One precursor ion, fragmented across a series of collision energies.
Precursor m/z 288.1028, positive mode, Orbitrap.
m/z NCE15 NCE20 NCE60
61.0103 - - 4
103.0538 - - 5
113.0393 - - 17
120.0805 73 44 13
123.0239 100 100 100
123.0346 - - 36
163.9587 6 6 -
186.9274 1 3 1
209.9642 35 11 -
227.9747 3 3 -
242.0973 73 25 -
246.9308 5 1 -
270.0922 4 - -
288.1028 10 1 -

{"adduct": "[M+H]+", "formula": "C16H14FNO3", "smiles": "c1ccc(CC(NC(=O)c2ccc(F)cc2)C(=O)O)cc1"}
